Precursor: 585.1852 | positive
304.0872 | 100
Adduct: [2M+Na]+
Formula: C13H13F2N3O2
Instrument: Bruker timsTOF Pro 2
Collision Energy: 20/40/60 eV combined
Ccs: 242.4
